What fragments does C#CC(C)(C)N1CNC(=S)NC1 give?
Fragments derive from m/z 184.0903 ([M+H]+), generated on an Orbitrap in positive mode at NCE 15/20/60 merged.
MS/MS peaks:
major	96.0805 [C6H10N+]
moderate	184.0905 [C8H14N3S+] 67.0539 [C5H7+] 59.9900 [CH2NS+] 89.0165 [C2H5N2S+] 65.0383 [C5H5+] 41.0384 [C3H5+]
